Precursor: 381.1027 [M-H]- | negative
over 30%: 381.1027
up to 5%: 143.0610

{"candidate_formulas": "C19H18N4O3S (0.0 ppm), C14H22O12 (-3.0 ppm), C10H18F4N4O7 (-3.1 ppm), C16H16F6N2O2 (-4.2 ppm); 73 CHNOPSFCl formulas within 5 ppm", "formula": "C19H18N4O3S", "groups": "lactam, aniline nitrogen, sulfonamide, benzene ring, pyrazole", "smiles": "O=C1CCCc2cc(NS(=O)(=O)c3cnn(-c4ccccc4)c3)ccc2N1", "instrument": "Orbitrap ID-X", "collision_energy": "20% (normalized)"}
